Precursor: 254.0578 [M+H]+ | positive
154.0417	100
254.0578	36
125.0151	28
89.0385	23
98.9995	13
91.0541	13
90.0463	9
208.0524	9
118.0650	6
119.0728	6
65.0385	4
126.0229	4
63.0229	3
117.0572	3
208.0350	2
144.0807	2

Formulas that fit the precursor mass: C12H12ClNO3 (-0.2 ppm), C13H7F4N (-3.7 ppm), C6H13ClN5O2P (+3.9 ppm), C7H12ClF4NO2 (+5.0 ppm); 14 CHNOPSFCl formulas within 5 ppm
From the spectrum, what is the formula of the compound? C12H12ClNO3
SMILES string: Cc1ccc(Cl)cc1N1CC(C(=O)O)CC1=O
Instrument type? Orbitrap ID-X, MSn scans merged into one pseudo-MS2
Which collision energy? NCE 20/30/40/60 merged
